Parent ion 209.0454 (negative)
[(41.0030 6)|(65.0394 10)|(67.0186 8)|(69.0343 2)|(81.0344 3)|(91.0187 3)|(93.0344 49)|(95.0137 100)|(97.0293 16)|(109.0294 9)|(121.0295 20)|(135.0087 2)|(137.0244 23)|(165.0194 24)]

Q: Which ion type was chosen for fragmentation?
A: [M-H]-
Q: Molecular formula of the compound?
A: C10H10O5
Q: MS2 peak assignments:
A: 165.0194 C8H5O4-; 137.0244 C7H5O3-; 121.0295 C7H5O2-; 93.0344 C6H5O-; 65.0394 C5H5-
Q: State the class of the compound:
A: Benzoic acids and derivatives
Q: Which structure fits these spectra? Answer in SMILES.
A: CC1OC(=O)c2c(O)cc(O)cc2C1O
Q: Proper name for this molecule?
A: 3,4-Dihydro-3-methyl-4,6,8-trihydroxy-1H-2-benzopyran-1-one
Q: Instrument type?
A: Orbitrap ID-X
Q: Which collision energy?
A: 60% (normalized)
